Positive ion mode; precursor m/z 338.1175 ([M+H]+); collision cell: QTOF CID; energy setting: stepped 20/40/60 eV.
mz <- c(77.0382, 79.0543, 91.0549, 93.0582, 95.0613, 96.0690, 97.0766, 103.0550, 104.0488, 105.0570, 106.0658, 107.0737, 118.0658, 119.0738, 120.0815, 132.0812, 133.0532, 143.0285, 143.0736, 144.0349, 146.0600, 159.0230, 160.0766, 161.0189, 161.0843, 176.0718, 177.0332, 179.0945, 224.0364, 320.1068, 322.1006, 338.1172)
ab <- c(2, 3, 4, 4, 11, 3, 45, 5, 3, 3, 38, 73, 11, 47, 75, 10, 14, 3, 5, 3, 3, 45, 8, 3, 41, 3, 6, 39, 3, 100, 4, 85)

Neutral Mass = 337.1096
Precursor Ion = C15H20N3O4S+
Fragments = 320.1068 C15H18N3O3S+; 179.0945 C10H13NO2+; 161.0843 C10H11NO+; 120.0815 C8H10N+; 119.0738 C8H9N+; 107.0737 C7H9N+; 106.0658 C7H8N+; 97.0766 C5H9N2+
Neutral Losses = H2O (water) to 320.1068
Formula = C15H19N3O4S
Rdbe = 8
Groups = carboxylic acid, aniline nitrogen, sulfonamide, benzene ring, imidazole
Smiles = Cc1nc(S(=O)(=O)Nc2cccc(CCCC(=O)O)c2)cn1C
Name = 4-[3-(1,2-dimethyl-1H-imidazole-4-sulfonamido)phenyl]butanoic acid
